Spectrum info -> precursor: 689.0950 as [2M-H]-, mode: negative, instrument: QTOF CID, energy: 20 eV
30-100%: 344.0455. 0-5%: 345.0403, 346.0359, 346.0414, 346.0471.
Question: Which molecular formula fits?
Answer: C16H12ClN3O4
